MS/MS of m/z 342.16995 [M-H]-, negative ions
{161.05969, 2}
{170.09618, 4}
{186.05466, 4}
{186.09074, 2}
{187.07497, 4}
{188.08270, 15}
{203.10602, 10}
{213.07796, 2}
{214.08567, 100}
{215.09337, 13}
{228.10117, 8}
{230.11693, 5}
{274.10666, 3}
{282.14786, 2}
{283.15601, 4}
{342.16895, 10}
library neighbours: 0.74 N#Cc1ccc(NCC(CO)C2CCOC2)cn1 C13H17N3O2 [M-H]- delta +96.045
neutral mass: 343.1784
formula: C20H25NO4
fragments: 283.15601 C18H21NO2-, 230.11693 C14H16NO2-, 228.10117 C14H14NO2-, 215.09337 C13H13NO2-, 214.08567 C13H12NO2-, 203.10602 C13H15O2-, 188.08270 C12H12O2-, 187.07497 C12H11O2-
class: Phenol ethers / Anisoles
groups: carboxylic acid; methoxy; nitrile; benzene ring
name: Cilomilast
smiles: COc1ccc(C2(C#N)CCC(C(=O)O)CC2)cc1OC1CCCC1
instrument: Orbitrap ID-X
collision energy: 45% (normalized)
